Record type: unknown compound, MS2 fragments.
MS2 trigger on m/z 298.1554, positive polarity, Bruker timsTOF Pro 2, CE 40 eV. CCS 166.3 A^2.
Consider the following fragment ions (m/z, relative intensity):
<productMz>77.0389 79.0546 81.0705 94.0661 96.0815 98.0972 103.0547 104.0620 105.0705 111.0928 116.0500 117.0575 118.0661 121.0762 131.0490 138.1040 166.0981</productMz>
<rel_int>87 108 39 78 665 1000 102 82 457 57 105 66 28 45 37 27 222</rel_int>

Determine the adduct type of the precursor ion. [M+H-CH3OH]+. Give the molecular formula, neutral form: C18H23N3O3. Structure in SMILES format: COCc1cccc(CC(=O)N2CCCCCC2c2ncon2)c1. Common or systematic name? 2-[3-(methoxymethyl)phenyl]-1-[2-(1,2,4-oxadiazol-3-yl)azepan-1-yl]ethan-1-one.
